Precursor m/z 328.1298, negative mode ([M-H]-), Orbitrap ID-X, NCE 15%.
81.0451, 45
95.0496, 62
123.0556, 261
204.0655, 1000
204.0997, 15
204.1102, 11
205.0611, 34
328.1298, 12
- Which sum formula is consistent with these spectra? C17H19N3O4
- Predicted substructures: amide; methoxy; benzene ring; furan
- Which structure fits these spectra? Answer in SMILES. COc1ccc(NC(=O)CCC(=O)NN=Cc2ccc(C)o2)cc1
